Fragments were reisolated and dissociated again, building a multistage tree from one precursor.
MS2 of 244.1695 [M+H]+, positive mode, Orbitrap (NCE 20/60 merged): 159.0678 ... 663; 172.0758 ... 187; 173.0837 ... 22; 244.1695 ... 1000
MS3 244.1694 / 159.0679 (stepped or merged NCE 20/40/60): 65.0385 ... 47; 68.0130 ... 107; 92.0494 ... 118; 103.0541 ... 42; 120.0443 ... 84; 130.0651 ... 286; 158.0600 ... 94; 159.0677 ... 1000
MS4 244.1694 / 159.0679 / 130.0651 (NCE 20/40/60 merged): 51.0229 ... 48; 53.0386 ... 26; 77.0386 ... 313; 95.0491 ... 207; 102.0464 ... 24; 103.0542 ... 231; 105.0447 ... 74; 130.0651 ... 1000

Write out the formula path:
C16H22NO+, minus C6H13 gives C10H9NO+, minus CHO gives C9H8N+
{"formula": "C16H21NO", "smiles": "CCCCCCCc1cc(=O)c2ccccc2[nH]1", "name": "2-heptylquinolin-4(1H)-one"}
